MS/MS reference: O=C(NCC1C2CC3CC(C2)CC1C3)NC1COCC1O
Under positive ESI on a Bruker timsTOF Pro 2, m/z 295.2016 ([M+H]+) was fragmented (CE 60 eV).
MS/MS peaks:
LARGE, 30-100%: 77.039, 79.055 [C6H7+], 81.071 [C6H9+], 86.061 [C4H8NO+], 91.055, 93.071 [C7H9+], 107.086 [C8H11+], 149.133 [C11H17+] | MEDIUM, 5-30%: 69.034 [C4H5O+], 95.086 [C7H11+], 104.071 [C4H10NO2+], 105.071 [C8H9+], 119.086 [C9H11+], 121.102 [C9H13+] | SMALL, 0-5%: 147.077 [C5H11N2O3+], 147.117 [C11H15+]
